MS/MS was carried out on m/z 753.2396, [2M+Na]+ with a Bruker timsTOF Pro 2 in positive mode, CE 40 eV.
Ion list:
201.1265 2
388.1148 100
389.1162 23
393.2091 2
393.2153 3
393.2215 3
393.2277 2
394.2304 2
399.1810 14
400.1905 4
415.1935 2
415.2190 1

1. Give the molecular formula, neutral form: C19H18F3NO3
2. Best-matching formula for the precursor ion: C38H36F6N2NaO6+
